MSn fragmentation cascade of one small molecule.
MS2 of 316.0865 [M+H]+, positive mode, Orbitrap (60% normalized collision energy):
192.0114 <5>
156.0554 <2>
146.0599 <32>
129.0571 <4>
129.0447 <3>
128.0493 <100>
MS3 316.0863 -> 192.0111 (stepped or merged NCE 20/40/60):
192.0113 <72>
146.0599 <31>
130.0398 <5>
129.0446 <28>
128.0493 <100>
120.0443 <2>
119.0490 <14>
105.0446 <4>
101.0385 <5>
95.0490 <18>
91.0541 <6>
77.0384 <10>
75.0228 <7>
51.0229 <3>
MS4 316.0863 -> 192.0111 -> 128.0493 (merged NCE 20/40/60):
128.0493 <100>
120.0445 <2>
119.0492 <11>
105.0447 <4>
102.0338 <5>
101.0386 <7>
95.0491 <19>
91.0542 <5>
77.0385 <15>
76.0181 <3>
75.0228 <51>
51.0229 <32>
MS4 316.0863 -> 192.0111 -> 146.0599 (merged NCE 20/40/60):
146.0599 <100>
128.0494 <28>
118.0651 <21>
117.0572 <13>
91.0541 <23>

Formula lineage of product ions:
C14H14N5O2S+ -(C5H8N4)-> C9H6NO2S+ -(O2S)-> C9H6N+
{"formula": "C14H13N5O2S", "smiles": "O=S(=O)(c1cccc2cccnc12)N1CC(n2nccn2)C1"}
